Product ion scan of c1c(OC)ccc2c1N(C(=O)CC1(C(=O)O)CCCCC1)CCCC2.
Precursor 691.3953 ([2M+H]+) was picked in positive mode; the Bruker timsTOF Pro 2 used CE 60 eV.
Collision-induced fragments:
5 to 30%: 77.040, 135.081, 161.097, 346.198
over 30%: 300.195, 328.189
CCS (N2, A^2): 255.9
